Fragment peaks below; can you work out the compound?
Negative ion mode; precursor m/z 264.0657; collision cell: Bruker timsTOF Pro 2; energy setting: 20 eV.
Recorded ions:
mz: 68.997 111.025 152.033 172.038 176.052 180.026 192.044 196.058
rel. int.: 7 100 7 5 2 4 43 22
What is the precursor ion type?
[M-H]-
Formula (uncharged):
C11H11F4NO2
Candidate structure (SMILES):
CC(Oc1cccc(F)c1)C(=O)NCC(F)(F)F
Compound:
2-(3-fluorophenoxy)-N-(2,2,2-trifluoroethyl)propanamide
